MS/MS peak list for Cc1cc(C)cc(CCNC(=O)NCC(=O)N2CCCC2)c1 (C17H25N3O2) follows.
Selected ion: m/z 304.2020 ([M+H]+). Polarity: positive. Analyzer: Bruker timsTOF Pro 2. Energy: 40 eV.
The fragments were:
129.103:100[C6H13N2O+] 72.082:30[C4H10N+] 155.082:29[C7H11N2O2+] 133.102:21[C10H13+] 101.036:7[C3H5N2O2+] 84.082:5[C5H10N+] 112.077:5[C6H10NO+] 113.035:5[C4H5N2O2+]
CCS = 248.8
